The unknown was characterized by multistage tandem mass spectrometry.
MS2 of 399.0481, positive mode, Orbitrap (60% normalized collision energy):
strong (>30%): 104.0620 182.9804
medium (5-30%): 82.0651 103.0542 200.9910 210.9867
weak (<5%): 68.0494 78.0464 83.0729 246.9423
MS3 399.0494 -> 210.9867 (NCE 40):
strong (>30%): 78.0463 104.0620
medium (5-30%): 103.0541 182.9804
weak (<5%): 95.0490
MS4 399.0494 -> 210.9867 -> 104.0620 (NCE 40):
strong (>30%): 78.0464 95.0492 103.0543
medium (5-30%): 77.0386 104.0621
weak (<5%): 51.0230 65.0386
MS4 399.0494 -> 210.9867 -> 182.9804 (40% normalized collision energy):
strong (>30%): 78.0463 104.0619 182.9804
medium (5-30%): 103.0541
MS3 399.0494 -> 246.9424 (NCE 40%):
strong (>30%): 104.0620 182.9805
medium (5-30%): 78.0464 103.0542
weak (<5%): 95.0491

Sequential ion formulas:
C15H20BrN4O2S+ -(C7H12N4)-> C8H8BrO2S+
State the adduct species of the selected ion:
[M+H]+
Which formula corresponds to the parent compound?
C15H19BrN4O2S
Annotated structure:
Cc1cc(Br)cc(C)c1S(=O)(=O)N1CCCC(n2cncn2)C1
Q: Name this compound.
1-(4-bromo-2,6-dimethylbenzenesulfonyl)-3-(1H-1,2,4-triazol-1-yl)piperidine
